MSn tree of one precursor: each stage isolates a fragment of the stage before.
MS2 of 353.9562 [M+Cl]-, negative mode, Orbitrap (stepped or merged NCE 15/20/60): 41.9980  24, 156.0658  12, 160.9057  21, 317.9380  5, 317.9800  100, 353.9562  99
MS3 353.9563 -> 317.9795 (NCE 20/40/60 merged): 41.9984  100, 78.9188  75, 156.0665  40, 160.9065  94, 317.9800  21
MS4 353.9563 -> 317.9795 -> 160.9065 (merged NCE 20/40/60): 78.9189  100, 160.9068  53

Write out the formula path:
C11H14BrClNO3S- -(ClH)-> C11H13BrNO3S- -(C7H11NO3)-> C4H2BrS-
Which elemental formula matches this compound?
C11H14BrNO3S
Canonical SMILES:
O=C(NCC1(O)CCOCC1)c1cc(Br)cs1
